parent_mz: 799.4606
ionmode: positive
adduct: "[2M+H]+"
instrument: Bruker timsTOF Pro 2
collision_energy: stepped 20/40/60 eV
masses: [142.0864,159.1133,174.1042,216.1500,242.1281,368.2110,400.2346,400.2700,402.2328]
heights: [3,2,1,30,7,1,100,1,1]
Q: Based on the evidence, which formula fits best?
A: C21H29N5O3
Q: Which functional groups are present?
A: methoxy; urea; carbamate; benzene ring; piperidine; pyrazole
Q: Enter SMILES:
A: COC(=O)N1CCC(NC(=O)Nc2cnn(-c3ccccc3C)c2C(C)C)CC1
